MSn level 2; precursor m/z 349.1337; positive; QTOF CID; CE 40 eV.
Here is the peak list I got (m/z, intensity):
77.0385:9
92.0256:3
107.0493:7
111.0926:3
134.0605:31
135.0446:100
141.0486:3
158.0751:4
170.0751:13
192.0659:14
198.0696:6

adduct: [M+H]+
formula: C16H20N4O3S
smiles: COc1ccc(C(=O)NC(=O)CSc2n[nH]c(C(C)(C)C)n2)cc1
